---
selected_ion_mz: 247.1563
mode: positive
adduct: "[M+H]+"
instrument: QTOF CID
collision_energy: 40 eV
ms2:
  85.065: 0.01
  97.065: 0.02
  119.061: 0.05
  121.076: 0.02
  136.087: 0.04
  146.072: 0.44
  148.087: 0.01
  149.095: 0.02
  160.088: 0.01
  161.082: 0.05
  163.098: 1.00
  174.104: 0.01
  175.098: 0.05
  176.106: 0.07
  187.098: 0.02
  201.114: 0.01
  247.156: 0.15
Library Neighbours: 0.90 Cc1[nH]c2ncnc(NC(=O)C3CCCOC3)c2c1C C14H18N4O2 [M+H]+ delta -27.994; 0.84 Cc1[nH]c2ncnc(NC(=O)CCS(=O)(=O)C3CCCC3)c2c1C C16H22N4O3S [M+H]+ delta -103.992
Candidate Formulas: C12H23ClN2O (-3.5 ppm), C13H18N4O (+3.9 ppm), C13H26S2 (+5.8 ppm); 8 CHNOPSFCl formulas within 10 ppm
Formula: C13H18N4O
Precursor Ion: C13H19N4O+
Fragments: 175.098 C9H11N4+, 163.098 C8H11N4+, 161.082 C8H9N4+, 146.072 C8H8N3+
Smiles: Cc1c(C)n(CC2CCCO2)c2ncnc(N)c12
